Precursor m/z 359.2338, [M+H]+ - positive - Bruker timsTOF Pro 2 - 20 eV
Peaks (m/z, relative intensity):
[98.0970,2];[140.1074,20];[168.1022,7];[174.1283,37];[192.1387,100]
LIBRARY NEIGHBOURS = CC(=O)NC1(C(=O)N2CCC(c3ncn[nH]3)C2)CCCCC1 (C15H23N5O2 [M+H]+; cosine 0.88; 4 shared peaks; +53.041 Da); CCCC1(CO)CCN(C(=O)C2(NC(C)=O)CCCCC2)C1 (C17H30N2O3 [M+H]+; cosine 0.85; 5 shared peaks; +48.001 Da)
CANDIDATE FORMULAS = C14H30N8OS (+0.5 ppm), C21H30N2O3 (+2.5 ppm), C10H30N8O6 (-6.4 ppm), C26H30O (-8.8 ppm); 29 CHNOPSFCl formulas within 10 ppm
FORMULA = C21H30N2O3
GROUPS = amide, alcohol, benzene ring, piperidine
SMILES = CC(=O)NC(C(=O)N1CCC(c2ccccc2CO)CC1)C1CCCC1
NAME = N-(1-cyclopentyl-2-{4-[2-(hydroxymethyl)phenyl]piperidin-1-yl}-2-oxoethyl)acetamide
